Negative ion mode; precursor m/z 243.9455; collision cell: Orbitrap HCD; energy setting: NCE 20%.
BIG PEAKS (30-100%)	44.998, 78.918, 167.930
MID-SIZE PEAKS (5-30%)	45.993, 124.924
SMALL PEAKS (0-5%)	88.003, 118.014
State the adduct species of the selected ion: [M+HCOO]-
State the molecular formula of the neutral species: C3H6BrNO4
What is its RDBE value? 1
What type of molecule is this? Organic nitro compounds
Which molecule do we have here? bronopol
Structure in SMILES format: O=[N+]([O-])C(Br)(CO)CO
